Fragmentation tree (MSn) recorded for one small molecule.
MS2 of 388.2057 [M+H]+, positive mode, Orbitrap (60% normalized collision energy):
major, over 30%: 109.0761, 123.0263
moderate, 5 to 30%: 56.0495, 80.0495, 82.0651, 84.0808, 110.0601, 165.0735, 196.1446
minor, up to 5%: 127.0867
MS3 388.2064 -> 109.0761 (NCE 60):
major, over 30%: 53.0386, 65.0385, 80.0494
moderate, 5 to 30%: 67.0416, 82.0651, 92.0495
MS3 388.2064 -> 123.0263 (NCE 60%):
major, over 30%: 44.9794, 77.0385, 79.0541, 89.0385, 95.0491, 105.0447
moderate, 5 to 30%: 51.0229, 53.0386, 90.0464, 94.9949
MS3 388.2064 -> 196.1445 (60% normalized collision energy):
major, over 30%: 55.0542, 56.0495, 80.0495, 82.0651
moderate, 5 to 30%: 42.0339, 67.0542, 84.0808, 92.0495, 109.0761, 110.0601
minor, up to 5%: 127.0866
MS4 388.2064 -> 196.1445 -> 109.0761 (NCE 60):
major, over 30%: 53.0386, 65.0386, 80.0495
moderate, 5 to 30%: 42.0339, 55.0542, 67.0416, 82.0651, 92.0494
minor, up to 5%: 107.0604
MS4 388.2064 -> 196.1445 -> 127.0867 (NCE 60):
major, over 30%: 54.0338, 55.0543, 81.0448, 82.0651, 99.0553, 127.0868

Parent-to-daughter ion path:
C21H30N3O2S+ -(C15H21NO2S)-> C6H9N2+
C21H30N3O2S+ -(C14H23N3O2)-> C7H7S+
C21H30N3O2S+ -(C11H12OS)-> C10H18N3O+ -(C4H9NO)-> C6H9N2+
C21H30N3O2S+ -(C11H12OS)-> C10H18N3O+ -(C4H7N)-> C6H11N2O+
So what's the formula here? C21H29N3O2S
Proposed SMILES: CC(C)Sc1ccc(CC(=O)N2CCC(c3nnc(C(C)C)o3)CC2)cc1
